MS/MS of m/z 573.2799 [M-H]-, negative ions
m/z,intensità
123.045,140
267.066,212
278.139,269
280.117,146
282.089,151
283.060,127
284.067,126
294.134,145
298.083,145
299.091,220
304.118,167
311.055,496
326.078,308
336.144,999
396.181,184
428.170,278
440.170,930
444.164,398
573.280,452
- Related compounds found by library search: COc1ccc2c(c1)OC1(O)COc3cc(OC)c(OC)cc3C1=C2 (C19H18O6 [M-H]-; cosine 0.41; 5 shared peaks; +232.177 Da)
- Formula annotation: C30H42N2O9
- Class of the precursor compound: Benzenoids > Benzene and substituted derivatives > Benzophenones
- Resolved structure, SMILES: CCc1c(O)cc(O)c(C(=O)c2ccc(OCCN3CCOCC3)c(OC)c2)c1CC(=O)N(CCOC)CCOC
- MS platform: Orbitrap ID-X
- Energy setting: NCE 45
